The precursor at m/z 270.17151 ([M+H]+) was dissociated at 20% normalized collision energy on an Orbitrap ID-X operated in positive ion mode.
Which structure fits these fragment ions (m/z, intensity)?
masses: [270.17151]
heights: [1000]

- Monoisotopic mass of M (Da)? 269.1640
- Formula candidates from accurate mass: C15H19N5 (+0.7 ppm), C11H24FNO5 (+1.4 ppm), C7H23N7O2S (+3.1 ppm), C12H20FN5O (-3.5 ppm)
- What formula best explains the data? C15H19N5
